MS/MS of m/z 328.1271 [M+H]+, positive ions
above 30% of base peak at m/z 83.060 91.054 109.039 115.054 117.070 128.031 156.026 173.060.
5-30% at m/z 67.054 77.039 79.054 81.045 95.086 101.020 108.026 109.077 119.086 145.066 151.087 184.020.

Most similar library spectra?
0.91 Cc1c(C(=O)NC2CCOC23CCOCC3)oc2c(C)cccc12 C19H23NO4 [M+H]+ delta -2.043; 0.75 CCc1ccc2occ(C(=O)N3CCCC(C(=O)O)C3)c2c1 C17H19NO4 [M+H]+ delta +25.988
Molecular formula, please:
C15H16F3N3O2
Main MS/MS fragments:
156.026 C7H4F2NO+, 151.087 C8H11N2O+, 128.031 C6H4F2N+, 109.039 C5H5N2O+, 83.060 C4H7N2+
Substructure-indicative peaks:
77.039 = phenyl
What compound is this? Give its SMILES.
CC(C)c1cc(C(=O)Nc2ccc(O)c(C(F)(F)F)c2)n(C)n1
Which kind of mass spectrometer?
Bruker timsTOF Pro 2
Energy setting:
60 eV
CCS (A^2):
180.2
